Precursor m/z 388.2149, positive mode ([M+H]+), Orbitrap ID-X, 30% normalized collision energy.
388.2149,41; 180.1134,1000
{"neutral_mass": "387.2071", "formula": "C20H26FN5O2", "rdbe": "10", "smiles": "Cc1noc(C2CCN(CC(=O)N3CCN(c4ccccc4F)CC3)CC2)n1"}
